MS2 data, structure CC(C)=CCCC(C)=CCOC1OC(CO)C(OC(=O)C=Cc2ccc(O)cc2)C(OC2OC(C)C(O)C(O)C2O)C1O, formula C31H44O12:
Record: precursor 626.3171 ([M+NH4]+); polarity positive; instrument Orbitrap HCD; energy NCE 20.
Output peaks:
big peaks (above 30% of base peak):
147.0439 [C9H7O2+], 309.0975 [C15H17O7+]
mid-size peaks (5-30%):
129.0543 [C6H9O3+], 81.0696 [C6H9+], 85.0281 [C4H5O2+], 137.1323 [C10H17+], 293.1023 [C15H17O6+], 165.0546 [C9H9O3+]
small peaks (below 5%):
71.0489 [C4H7O+]
